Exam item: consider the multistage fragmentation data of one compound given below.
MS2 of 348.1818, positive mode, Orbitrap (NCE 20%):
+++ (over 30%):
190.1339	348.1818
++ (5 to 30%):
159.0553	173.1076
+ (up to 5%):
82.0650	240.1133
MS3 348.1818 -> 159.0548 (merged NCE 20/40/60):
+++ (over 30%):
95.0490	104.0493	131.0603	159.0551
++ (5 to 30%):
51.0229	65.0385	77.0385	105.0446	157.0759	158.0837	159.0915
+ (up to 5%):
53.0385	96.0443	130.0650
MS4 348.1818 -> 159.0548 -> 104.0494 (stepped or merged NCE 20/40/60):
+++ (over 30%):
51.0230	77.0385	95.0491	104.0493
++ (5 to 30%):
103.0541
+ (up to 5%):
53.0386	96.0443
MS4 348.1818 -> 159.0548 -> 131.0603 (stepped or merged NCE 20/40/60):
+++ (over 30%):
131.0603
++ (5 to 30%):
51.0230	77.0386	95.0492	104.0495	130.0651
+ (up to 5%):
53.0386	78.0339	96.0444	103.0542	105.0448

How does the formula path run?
C20H22N5O+ -(C11H15N3)-> C9H7N2O+ -(C2HNO)-> C7H6N+
C20H22N5O+ -(C11H15N3)-> C9H7N2O+ -(CO)-> C8H7N2+
Question: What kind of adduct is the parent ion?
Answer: [M+H]+
Question: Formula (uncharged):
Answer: C20H21N5O
Question: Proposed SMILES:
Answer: O=C(Cc1[nH]nc2ccccc12)N1Cc2ncccc2N2CCCC2C1
